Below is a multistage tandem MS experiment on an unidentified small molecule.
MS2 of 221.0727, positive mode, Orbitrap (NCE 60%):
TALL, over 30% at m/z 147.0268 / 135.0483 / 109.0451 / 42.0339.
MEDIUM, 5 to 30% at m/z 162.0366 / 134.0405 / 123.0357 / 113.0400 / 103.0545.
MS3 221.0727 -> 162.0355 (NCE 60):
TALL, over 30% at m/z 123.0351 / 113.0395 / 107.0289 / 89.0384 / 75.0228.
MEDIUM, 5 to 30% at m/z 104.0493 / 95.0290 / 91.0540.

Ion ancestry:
C11H10FN2O2+ -(C2H5NO)-> C9H5FNO+
What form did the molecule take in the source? [M+H]+. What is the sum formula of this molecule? C11H9FN2O2. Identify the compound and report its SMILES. Cc1nn(-c2cccc(F)c2)cc1C(=O)O. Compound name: 1-(3-fluorophenyl)-3-methyl-1H-pyrazole-4-carboxylic acid.
